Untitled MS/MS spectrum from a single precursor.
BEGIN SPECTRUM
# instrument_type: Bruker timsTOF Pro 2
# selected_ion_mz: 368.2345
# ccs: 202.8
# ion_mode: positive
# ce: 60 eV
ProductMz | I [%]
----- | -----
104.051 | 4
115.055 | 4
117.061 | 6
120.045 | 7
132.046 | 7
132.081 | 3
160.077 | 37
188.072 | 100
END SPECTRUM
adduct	[M+H]+
formula	C22H29N3O2
smiles	O=C(c1ccc(N2CCCC2=O)cc1)N1CCC2C(CCCN2C2CC2)C1
